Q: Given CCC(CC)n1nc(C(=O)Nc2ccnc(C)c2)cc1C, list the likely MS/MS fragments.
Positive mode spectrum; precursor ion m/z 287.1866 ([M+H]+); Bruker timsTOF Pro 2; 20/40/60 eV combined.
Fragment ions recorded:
287.188	100	C16H23N4O+
109.040	67	C5H5N2O+
110.061	24
109.077	7	C6H9N2+
179.118	6	C10H15N2O+
135.056	4	C7H7N2O+
83.061	3	C4H7N2+
217.109	2	C11H13N4O+
CCS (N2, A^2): 176.1
